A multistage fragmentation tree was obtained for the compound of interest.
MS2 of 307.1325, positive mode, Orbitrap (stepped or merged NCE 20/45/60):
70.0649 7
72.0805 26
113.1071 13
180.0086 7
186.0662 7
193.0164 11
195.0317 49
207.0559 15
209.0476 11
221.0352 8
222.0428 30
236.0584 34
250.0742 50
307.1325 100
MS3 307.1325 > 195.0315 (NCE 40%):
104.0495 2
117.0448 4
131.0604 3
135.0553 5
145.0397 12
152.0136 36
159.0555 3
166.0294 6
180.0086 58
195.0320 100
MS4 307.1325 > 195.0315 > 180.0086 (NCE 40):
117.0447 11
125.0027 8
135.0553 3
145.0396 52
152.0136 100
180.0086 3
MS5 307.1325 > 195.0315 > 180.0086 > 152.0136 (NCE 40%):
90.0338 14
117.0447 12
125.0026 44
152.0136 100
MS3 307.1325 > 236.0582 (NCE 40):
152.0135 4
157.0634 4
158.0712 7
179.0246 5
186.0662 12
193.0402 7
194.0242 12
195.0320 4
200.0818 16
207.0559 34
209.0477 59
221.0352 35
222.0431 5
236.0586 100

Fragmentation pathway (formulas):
C15H20ClN4O+ -(C6H12N2)-> C9H8ClN2O+ -(CH3)-> C8H5ClN2O+ -(CO)-> C7H5ClN2+
C15H20ClN4O+ -(C4H9N)-> C11H11ClN3O+
1. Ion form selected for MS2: [M+H]+
2. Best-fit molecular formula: C15H19ClN4O
3. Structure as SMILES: COc1cc2ncnc(N3CCCN(C)CC3)c2cc1Cl
